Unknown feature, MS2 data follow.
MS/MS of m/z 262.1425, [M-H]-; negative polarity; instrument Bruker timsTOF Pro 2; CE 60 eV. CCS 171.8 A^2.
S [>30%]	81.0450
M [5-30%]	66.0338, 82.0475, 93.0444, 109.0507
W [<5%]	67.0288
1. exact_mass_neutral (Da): 263.1495
2. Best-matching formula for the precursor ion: C11H16N7O-
3. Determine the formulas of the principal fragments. 109.0507 C4H5N4-, 93.0444 C5H5N2-, 66.0338 C4H4N-
4. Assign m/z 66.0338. C4H4N-
5. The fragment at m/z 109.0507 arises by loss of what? C7H11N3O
6. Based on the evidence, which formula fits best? C11H17N7O
7. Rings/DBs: 7
8. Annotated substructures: amide, pyrazole
9. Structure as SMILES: CC(C)n1ccc(C(=O)NC(C)(C)c2nnn[nH]2)n1
